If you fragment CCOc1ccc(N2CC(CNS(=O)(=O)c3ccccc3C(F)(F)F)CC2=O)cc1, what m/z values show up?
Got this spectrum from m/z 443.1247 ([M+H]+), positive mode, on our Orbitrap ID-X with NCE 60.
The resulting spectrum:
150.091 100
122.060 63
84.044 26
151.098 21
204.102 18
